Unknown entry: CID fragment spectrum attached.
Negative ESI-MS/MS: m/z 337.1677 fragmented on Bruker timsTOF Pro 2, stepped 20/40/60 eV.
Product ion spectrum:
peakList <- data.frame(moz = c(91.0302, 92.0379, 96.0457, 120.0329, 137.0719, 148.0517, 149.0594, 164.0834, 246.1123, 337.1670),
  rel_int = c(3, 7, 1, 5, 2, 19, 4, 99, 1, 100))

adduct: [M-H]-
formula: C19H22N4O2
smiles: CN(C)C(=O)c1ccc(NC2CC(=O)N(Cc3ccccc3)C2)nc1
